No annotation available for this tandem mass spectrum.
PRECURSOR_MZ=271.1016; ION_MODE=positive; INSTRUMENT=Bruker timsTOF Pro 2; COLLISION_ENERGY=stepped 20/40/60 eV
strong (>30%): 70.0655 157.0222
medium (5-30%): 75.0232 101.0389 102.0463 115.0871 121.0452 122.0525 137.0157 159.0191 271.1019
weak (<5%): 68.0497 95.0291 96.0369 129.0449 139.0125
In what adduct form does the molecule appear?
[M+H]+
Candidate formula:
C13H16ClFN2O
Tentative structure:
CC(NC(=O)C1CCCN1)c1ccc(Cl)c(F)c1
